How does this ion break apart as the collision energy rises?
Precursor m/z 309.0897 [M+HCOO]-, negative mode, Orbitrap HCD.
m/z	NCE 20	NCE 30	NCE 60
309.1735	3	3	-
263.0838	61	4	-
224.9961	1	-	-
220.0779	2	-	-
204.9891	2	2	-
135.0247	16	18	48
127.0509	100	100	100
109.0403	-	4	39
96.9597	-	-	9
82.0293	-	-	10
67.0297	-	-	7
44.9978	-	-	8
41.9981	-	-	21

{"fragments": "263.0838 C13H12FN2O3-, 135.0247 C8H4FO-, 127.0509 C5H7N2O2-, 109.0403 C5H5N2O-, 82.0293 C4H4NO-, 41.9981 CNO-", "formula": "C13H13FN2O3", "smiles": "O=C1CCC(NC(=O)Cc2ccc(F)cc2)C(=O)N1"}
